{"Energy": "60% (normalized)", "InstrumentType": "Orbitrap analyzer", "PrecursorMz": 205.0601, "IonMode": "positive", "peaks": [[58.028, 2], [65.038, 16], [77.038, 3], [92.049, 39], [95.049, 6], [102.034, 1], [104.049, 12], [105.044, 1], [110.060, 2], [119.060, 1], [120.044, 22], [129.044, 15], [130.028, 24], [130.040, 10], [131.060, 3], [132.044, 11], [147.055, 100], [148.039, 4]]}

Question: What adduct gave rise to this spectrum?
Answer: [M+H]+
Question: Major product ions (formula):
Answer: 147.055 C8H7N2O+, 130.028 C8H4NO+, 129.044 C8H5N2+
Question: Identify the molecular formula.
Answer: C10H8N2O3
Question: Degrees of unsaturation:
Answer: 8
Question: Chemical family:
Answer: Organoheterocyclic compounds > Diazanaphthalenes
Question: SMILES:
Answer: O=C(O)Cn1cnc2ccccc2c1=O
